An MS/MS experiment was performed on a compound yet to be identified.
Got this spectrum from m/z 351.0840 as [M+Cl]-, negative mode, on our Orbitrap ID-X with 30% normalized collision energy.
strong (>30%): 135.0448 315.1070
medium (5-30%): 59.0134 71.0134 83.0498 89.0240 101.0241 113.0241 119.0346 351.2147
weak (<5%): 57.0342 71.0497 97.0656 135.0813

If [M+Cl]- is correct, the neutral compound is 351.0840 - 34.9694 = 316.1146 Da.
28 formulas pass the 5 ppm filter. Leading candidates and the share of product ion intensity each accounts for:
C13H15F3N4O2 -0.4 ppm, 76%
C11H12N10O2 +0.4 ppm, 76%
C15H21FO4S +0.4 ppm, 100%
C14H20O8 -3.9 ppm, 100%
Fragment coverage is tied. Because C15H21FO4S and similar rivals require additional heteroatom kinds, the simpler C14H20O8 is chosen (-3.9 ppm; RDBE 5).
Key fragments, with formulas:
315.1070 C14H19O8-, loss of hydrogen chloride (ClH)
135.0448 C8H7O2-, loss of C6H13ClO6
101.0241 C4H5O3-, loss of C10H15ClO5
89.0240 C3H5O3-, loss of C11H15ClO5
59.0134 C2H3O2-, loss of C12H17ClO6; acetate or sugar cross-ring ion
Proposed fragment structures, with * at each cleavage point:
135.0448 *CCc1ccc(O)c(O)c1
101.0241 *C(O)C(O)C(*)CO
These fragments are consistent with dopaol beta-D-glucoside, C14H20O8 (OCC1OC(OCCc2ccc(O)c(O)c2)C(O)C(O)C1O).
NP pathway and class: Shikimates and Phenylpropanoids > Phenylethanoids (C6-C2) > Phenylethanoids
Which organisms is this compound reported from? Sargentodoxa cuneata, Marchantia polymorpha, Aconitum napellus, Syringa reticulata and others
